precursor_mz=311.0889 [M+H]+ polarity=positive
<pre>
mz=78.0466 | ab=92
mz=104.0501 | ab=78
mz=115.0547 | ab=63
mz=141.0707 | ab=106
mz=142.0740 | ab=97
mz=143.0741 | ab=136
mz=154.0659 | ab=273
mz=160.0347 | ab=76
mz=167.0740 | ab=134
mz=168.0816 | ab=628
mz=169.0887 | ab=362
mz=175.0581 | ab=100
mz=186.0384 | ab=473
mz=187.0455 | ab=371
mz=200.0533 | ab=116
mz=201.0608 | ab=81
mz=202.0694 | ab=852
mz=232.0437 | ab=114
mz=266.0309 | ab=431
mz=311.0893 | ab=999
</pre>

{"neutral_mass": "310.0810", "candidate_formulas": "C22H14S (0.0 ppm), C16H13F3O3 (-0.2 ppm), C14H18N2O2S2 (+2.1 ppm), C15H19O3PS (+7.6 ppm), C14H10F4N4 (-8.2 ppm); 65 CHNOPSFCl formulas within 10 ppm", "formula": "C14H18N2O2S2", "smiles": "Cc1ccc(S(=O)(=O)Nc2cccc(CN(C)C)c2)s1", "instrument": "Bruker timsTOF Pro 2", "collision_energy": "stepped 20/40/60 eV", "ccs": "172.2"}
